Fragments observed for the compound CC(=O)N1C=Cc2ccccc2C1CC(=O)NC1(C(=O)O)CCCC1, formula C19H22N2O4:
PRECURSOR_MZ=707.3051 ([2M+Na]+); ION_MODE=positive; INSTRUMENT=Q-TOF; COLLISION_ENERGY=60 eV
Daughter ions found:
ProductMz	Height	Annotation
130.066	13	C9H8N+
172.077	7	C11H10NO+
253.095	5	C13H14N2NaO2+
254.079	100	C13H13NNaO3+
365.147	51	C19H22N2NaO4+
